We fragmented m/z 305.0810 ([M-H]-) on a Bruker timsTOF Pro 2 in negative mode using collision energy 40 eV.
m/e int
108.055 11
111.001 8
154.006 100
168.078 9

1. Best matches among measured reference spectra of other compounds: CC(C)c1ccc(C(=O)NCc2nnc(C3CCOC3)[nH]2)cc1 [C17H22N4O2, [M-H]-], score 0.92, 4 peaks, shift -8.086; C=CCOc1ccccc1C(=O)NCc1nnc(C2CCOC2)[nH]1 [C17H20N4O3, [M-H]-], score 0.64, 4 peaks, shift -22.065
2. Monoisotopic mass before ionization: 306.0884
3. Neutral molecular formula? C14H15ClN4O2
4. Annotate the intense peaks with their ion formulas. 154.006 C7H5ClNO-, 111.001 C6H4Cl-, 108.055 C5H6N3-
5. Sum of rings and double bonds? 9
6. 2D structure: c1(C2CCOC2)nnc(CNC(=O)c2cccc(Cl)c2)[nH]1
